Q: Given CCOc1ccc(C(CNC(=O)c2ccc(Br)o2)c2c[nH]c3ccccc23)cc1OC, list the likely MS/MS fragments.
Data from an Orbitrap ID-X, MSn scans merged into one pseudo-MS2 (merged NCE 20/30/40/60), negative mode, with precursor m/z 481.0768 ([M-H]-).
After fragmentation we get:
481.0741:278[C24H22BrN2O4-] 335.1379:33[C20H19N2O3-] 250.0860:629[C16H12NO2-] 235.0627:484[C15H9NO2-] 234.0549:78[C15H8NO2-] 207.0681:338 206.0602:237 196.0759:30 187.9336:360[C5H3BrNO2-] 178.0654:77 78.9182:999[Br-] 41.9981:583[CNO-]
